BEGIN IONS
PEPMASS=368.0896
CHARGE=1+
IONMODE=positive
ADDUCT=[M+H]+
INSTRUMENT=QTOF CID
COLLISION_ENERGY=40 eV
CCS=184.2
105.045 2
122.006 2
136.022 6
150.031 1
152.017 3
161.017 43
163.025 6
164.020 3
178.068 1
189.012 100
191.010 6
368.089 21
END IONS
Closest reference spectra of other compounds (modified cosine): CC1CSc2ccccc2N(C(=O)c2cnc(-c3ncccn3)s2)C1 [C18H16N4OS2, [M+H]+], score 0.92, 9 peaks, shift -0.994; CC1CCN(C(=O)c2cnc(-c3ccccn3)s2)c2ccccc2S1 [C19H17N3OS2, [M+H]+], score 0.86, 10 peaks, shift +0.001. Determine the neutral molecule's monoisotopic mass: 367.0813. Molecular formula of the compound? C19H17N3OS2. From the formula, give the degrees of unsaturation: 13. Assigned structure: CC1CSc2ccccc2N(C(=O)c2cnc(-c3ccccn3)s2)C1. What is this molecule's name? 3-methyl-5-[2-(pyridin-2-yl)-1,3-thiazole-5-carbonyl]-2,3,4,5-tetrahydro-1,5-benzothiazepine.
